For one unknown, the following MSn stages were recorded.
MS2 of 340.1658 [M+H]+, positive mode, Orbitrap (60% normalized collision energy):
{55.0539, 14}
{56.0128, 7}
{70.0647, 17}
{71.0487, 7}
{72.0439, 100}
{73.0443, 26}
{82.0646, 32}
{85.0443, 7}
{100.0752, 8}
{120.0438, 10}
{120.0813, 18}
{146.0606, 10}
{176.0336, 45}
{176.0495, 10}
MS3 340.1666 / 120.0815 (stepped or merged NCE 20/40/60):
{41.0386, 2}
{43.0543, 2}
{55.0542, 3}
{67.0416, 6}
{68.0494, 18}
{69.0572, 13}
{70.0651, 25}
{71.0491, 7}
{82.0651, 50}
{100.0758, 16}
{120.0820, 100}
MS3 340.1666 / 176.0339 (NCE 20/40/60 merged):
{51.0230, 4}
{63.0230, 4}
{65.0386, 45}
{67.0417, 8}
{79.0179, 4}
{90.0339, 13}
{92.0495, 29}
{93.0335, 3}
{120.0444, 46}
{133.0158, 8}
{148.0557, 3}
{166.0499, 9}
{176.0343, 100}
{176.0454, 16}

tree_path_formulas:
C16H23FN3O4+, minus C11H12N2O3 gives C5H11FNO+
C16H23FN3O4+, minus C7H17FN2O gives C9H6NO3+
Question: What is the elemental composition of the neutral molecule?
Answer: C16H22FN3O4
Question: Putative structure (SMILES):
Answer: O=C(Nc1ccc(C(=O)N(C)C)cc1OC)N1CCC(F)(CO)C1
